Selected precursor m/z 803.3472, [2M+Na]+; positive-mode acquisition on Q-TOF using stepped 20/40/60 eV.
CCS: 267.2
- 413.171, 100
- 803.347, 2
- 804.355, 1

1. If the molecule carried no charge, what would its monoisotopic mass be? 390.1804
2. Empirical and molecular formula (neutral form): C21H22N6O2
3. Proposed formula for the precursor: C42H44N12NaO4+
